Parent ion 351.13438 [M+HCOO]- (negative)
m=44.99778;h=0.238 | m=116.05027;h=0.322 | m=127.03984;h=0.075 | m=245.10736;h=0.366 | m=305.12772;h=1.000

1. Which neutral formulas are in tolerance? C9H16F2N8O2 (-0.8 ppm), C19H18N2O2 (-2.1 ppm), C8H20F2N4O6 (+3.5 ppm); 15 CHNOPSFCl formulas within 5 ppm
2. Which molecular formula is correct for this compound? C19H18N2O2
3. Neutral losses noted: CH2O2 (formic acid from the adduct) to 305.12772
4. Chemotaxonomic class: Indoles and derivatives / Indoles
5. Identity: Fusarindole B
6. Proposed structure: OCC(O)C(c1c[nH]c2ccccc12)c1c[nH]c2ccccc12
7. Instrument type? Orbitrap ID-X
8. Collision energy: 30% (normalized)
